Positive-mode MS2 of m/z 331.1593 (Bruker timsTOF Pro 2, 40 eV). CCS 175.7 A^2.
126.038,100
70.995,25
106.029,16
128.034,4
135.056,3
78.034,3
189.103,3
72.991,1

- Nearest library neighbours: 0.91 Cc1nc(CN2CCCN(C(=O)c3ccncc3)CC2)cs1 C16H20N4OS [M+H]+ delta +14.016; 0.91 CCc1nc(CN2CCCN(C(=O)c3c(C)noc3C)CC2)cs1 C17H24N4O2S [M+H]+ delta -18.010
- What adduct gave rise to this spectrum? [M+H]+
- Formulas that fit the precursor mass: C17H22N4OS (+1.8 ppm), C12H17F3N8 (-2.4 ppm), C11H22ClF3N6 (-8.0 ppm), C10H27N4O4PS (+9.0 ppm); 46 CHNOPSFCl formulas within 10 ppm
- Deduce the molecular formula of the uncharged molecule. C17H22N4OS
- Major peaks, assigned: 135.056 C7H7N2O+, 126.038 C6H8NS+, 106.029 C6H4NO+
- Can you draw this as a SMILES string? CCc1nc(CNC2CCN(C(=O)c3ccncc3)CC2)cs1
